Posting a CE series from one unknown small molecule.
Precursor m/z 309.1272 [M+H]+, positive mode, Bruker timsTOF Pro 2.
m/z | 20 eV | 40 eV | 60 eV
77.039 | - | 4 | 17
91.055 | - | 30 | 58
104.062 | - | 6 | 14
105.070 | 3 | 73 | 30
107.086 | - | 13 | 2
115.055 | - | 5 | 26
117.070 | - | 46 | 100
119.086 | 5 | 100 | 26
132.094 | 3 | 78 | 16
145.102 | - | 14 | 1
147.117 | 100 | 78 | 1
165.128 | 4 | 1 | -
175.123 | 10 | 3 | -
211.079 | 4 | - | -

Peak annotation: 147.117 C11H15+; 145.102 C11H13+; 132.094 C10H12+; 91.055 C7H7+; 77.039 C6H5+
Assigned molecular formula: C15H20N2O3S
2D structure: CC(C)(C)c1ccc(C)c(S(=O)(=O)Nc2cnoc2C)c1
